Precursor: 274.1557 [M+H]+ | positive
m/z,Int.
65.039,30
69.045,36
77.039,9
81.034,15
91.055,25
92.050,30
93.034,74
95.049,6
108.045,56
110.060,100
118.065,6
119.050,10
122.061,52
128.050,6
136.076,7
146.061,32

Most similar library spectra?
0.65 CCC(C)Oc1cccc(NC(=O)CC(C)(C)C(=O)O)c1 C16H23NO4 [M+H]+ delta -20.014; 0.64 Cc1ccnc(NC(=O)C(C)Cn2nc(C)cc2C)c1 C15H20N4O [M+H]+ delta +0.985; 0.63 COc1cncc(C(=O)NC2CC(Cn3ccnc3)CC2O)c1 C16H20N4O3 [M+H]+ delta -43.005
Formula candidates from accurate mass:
C10H22F3N3S (-0.8 ppm), C15H19N3O2 (+2.6 ppm), C10H19F4N3O (+7.3 ppm); 13 CHNOPSFCl formulas within 10 ppm
Which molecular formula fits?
C15H19N3O2
Which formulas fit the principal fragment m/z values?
146.061 C9H8NO+; 122.061 C7H8NO+; 110.060 C6H8NO+; 108.045 C6H6NO+; 93.034 C6H5O+; 92.050 C6H6N+; 69.045 C3H5N2+; 65.039 C5H5+
Characteristic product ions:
77.039 = phenyl
Suggested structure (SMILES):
C(CC(=O)Nc1ccc(OC(C)C)cc1)n1cccn1
Identify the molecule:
N-[4-(propan-2-yloxy)phenyl]-3-(1H-pyrazol-1-yl)propanamide
Instrument:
Bruker timsTOF Pro 2
Collision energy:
60 eV
Collision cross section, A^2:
170.6
